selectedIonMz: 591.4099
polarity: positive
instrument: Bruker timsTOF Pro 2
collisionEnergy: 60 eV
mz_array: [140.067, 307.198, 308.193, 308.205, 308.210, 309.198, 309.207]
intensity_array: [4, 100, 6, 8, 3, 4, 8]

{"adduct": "[2M+Na]+", "formula": "C15H28N2O3", "precursor_ion": "C30H56N4NaO6+"}
